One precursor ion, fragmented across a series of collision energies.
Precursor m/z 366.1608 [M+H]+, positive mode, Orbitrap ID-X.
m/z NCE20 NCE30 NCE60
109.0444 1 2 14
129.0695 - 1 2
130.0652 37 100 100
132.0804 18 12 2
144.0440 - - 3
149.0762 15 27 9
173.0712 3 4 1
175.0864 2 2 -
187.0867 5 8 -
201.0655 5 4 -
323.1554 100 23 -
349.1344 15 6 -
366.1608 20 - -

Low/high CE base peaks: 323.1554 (C20H20FN2O+) / 130.0652 (C9H8N+).
Fragments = 349.1344 C21H18FN2O2+; 323.1554 C20H20FN2O+; 149.0762 C10H10F+; 132.0804 C9H10N+; 130.0652 C9H8N+; 109.0444 C7H6F+
Formula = C21H20FN3O2
Smiles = NC(=O)c1cn(CC(=O)N2CCCC2c2ccc(F)cc2)c2ccccc12
